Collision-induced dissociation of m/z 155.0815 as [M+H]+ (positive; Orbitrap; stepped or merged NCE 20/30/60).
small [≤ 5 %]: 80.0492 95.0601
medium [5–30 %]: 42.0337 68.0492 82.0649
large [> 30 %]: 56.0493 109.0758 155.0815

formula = C7H10N2O2
smiles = Cc1c(CC(=O)O)cnn1C
